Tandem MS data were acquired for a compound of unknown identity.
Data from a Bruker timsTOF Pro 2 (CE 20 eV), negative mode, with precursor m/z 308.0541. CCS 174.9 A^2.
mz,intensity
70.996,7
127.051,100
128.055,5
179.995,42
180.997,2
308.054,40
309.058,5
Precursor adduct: [M-H]-. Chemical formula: C13H15N3O2S2. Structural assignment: Cc1nc(-c2ccsc2)sc1C(=O)NC(C)(C)C(N)=O.
